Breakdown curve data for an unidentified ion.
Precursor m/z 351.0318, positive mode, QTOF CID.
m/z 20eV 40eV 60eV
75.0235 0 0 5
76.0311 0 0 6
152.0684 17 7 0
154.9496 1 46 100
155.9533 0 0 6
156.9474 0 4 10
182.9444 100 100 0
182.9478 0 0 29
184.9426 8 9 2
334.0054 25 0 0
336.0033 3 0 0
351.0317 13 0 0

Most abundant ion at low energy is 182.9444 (C7H4BrO+); at high energy it is 154.9496 (C6H4Br+).
- So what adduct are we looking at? [M+H]+
- Determine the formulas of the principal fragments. 334.0054 C13H12BrF3NO+; 182.9444 C7H4BrO+; 154.9496 C6H4Br+; 152.0684 C6H9F3N+
- Anyone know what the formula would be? C13H14BrF3N2O
- Give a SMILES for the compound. NC1CCC(C(F)(F)F)N(C(=O)c2cccc(Br)c2)C1
